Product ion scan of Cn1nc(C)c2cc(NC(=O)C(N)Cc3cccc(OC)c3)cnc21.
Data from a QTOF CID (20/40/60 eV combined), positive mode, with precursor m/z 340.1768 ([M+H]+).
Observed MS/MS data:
big peaks, over 30%: 150.0923	163.0988	189.0781	340.1774 | mid-size peaks, 5 to 30%: 118.0660	121.0656	123.0809	148.0766	173.0830	219.1122	295.1558	323.1510
